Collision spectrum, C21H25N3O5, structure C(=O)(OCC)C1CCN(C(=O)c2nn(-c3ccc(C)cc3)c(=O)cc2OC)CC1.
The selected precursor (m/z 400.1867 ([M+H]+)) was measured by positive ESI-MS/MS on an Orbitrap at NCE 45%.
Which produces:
(67.0538,5)
(84.0803,11)
(91.0538,14)
(109.0644,29)
(110.0596,5)
(112.1116,2)
(119.0599,100)
(128.0701,11)
(156.1015,5)
(243.0765,16)
(261.0871,5)
(400.1876,6)
